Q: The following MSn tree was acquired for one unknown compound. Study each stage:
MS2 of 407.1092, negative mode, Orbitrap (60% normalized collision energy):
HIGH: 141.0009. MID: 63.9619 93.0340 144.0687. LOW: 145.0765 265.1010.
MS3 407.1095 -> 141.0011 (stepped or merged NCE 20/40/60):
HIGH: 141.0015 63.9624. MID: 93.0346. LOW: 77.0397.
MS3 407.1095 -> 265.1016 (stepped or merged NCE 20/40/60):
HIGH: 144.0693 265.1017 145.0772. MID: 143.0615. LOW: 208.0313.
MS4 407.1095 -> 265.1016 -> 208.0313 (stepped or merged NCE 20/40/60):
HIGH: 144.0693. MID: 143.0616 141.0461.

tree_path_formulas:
C19H23N2O4S2- -(C13H18N2O2S)-> C6H5O2S-
C19H23N2O4S2- -(C6H6O2S)-> C13H17N2O2S- -(C4H9)-> C9H8N2O2S-
Q: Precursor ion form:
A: [M-H]-
Q: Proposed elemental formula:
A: C19H24N2O4S2
Q: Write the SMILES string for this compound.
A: CC(C)CS(=O)(=O)Nc1ccc2c(c1)CCCN2S(=O)(=O)c1ccccc1
